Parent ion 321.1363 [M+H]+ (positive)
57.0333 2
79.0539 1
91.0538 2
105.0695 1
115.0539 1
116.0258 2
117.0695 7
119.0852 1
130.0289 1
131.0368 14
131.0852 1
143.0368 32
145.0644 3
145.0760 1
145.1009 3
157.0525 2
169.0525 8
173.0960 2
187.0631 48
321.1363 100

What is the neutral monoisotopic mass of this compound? 320.1292. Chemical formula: C17H21ClN2O2. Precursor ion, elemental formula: C17H22ClN2O2+. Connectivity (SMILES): C1CCc2ccc(OCC(O)Cn3nc(C)c(Cl)c3C)cc21. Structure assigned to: 1-(4-chloro-3,5-dimethyl-1H-pyrazol-1-yl)-3-(2,3-dihydro-1H-inden-5-yloxy)-2-propanol. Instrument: Orbitrap ID-X. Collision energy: NCE 15/20/60 merged.
